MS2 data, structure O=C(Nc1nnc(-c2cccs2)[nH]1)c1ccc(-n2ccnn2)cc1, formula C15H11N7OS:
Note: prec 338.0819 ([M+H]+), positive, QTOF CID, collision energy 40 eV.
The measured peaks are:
ion at 75.023, 16 [C6H3+] | ion at 89.039, 45 [C7H5+] | ion at 104.026, 34 | ion at 116.050, 88 | ion at 144.045, 100
